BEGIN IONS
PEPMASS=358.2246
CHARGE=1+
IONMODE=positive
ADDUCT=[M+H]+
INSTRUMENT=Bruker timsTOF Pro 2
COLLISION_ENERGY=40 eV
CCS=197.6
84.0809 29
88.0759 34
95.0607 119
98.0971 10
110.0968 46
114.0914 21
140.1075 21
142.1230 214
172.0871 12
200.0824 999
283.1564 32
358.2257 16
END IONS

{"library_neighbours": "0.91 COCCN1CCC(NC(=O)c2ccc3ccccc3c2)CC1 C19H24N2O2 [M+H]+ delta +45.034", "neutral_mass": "357.2165", "formula": "C19H27N5O2", "smiles": "COCCN1CCC(NC(=O)c2ccc(-n3nc(C)cc3C)nc2)CC1", "name": "6-(3,5-dimethyl-1H-pyrazol-1-yl)-N-[1-(2-methoxyethyl)piperidin-4-yl]pyridine-3-carboxamide"}
